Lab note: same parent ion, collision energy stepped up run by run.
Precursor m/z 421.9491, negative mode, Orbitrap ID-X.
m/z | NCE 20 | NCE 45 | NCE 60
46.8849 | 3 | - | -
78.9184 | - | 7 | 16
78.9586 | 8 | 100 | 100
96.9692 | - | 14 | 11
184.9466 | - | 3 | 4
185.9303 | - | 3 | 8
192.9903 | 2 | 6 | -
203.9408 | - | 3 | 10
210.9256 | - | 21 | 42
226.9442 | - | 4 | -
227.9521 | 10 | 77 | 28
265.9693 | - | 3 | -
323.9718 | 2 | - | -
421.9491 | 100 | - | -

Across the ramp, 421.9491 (C10H10BrN5O7P-) is the base peak at the low end and 78.9586 (O3P-) at the high end.
- What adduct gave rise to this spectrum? [M-H]-
- Main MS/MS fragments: 227.9521 C5H3BrN5O-; 210.9256 C5BrN4O-; 96.9692 H2O4P-; 78.9586 O3P-; 78.9184 Br-
- Neutral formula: C10H11BrN5O7P
- How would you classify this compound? Cyclic purine nucleotides
- Deduced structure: Brc1nc2c(=O)nc(N)[nH]c2n1C1OC2COP(=O)(O)OC2C1O
